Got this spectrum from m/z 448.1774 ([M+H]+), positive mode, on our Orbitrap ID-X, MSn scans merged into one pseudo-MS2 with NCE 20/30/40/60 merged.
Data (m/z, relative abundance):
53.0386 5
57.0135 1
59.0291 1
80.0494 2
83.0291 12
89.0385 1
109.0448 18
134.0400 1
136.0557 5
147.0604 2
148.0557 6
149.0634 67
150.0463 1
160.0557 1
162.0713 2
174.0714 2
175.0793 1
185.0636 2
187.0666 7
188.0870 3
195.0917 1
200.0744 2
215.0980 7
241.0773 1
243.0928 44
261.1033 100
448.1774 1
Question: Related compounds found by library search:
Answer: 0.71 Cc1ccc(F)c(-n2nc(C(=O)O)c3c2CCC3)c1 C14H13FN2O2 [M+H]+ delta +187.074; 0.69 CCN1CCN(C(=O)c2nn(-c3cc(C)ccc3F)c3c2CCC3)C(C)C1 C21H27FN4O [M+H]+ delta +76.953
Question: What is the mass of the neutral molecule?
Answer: 447.1707
Question: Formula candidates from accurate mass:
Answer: C24H22FN5O3 (-1.2 ppm), C23H30Cl2F3N (-1.4 ppm), C15H33N3O8S2 (-1.8 ppm), C13H25ClF3N9O3 (-4.4 ppm); 92 CHNOPSFCl formulas within 5 ppm
Question: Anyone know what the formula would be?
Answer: C24H22FN5O3
Question: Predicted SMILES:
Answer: Cc1ccc(-n2nc(C(=O)Nc3cccc(C4(C)NC(=O)NC4=O)c3)c3c2CCC3)c(F)c1
